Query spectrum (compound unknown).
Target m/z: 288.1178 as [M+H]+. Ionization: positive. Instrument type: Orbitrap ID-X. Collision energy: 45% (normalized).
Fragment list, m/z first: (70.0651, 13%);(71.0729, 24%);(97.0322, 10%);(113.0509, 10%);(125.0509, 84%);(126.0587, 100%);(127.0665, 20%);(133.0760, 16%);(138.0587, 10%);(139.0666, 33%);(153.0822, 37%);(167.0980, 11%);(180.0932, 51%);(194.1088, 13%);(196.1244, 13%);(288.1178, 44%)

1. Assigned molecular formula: C12H18FN3O2S
2. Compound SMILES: CCS(=O)(=O)N1CCN(c2ccncc2F)C(C)C1
